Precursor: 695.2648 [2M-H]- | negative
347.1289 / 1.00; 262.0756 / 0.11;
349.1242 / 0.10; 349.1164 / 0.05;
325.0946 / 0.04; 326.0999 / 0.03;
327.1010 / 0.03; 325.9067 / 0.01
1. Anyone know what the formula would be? C17H21ClN4O2
2. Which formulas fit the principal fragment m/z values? 262.0756 C13H13ClN3O-
3. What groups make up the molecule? amide; urea; benzene ring; indole; piperazine; aryl chloride
4. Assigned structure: CC(C)NC(=O)N1CCN(C(=O)c2cc3cc(Cl)ccc3[nH]2)CC1
5. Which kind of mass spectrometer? Bruker timsTOF Pro 2
6. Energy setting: 20 eV
